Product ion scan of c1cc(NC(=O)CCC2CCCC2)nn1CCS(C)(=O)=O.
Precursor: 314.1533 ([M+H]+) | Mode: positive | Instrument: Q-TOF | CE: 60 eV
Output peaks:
BEGIN PEAKS
peak_mz: 77.0394 | int: 13 | annotation: C6H5+
peak_mz: 78.9855 | int: 7 | annotation: CH3O2S+
peak_mz: 79.0551 | int: 37 | annotation: C6H7+
peak_mz: 81.0013 | int: 19 | annotation: CH5O2S+
peak_mz: 81.0706 | int: 10 | annotation: C6H9+
peak_mz: 82.0532 | int: 3 | annotation: C4H6N2+
peak_mz: 83.0490 | int: 100 | annotation: C5H7O+
peak_mz: 91.0550 | int: 8 | annotation: C7H7+
peak_mz: 93.0460 | int: 3 | annotation: C5H5N2+
peak_mz: 94.0407 | int: 3 | annotation: C4H4N3+
peak_mz: 96.0563 | int: 4 | annotation: C4H6N3+
peak_mz: 107.0169 | int: 31 | annotation: C3H7O2S+
peak_mz: 107.0863 | int: 6 | annotation: C8H11+
peak_mz: 109.0643 | int: 5 | annotation: C7H9O+
peak_mz: 110.0721 | int: 29 | annotation: C5H8N3+
peak_mz: 120.0563 | int: 11 | annotation: C6H6N3+
peak_mz: 122.0713 | int: 2 | annotation: C6H8N3+
peak_mz: 134.0730 | int: 2
peak_mz: 148.0883 | int: 3 | annotation: C8H10N3+
peak_mz: 160.0879 | int: 4 | annotation: C9H10N3+
END PEAKS
Collision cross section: 179.3
